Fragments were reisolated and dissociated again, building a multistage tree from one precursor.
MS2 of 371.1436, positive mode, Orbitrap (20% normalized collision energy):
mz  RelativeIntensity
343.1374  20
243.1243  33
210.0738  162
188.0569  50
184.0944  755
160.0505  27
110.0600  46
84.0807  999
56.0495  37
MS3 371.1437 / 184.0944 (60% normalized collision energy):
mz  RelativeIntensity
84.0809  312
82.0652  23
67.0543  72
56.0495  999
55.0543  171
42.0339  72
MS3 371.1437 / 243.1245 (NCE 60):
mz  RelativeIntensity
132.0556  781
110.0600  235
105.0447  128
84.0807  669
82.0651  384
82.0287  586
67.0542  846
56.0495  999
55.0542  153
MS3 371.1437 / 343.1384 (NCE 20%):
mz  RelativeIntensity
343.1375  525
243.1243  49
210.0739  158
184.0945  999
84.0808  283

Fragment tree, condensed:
C15H18F3N6O2+, minus C8H5N5O gives C7H13F3NO+
C15H18F3N6O2+, minus N2 gives C15H18F3N4O2+
- Which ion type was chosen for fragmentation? [M+H]+
- Composition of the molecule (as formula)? C15H17F3N6O2
- Best-matching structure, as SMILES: c1nnnn1-c1ccc(NC(=O)N2CCCC(OCC(F)(F)F)C2)cc1
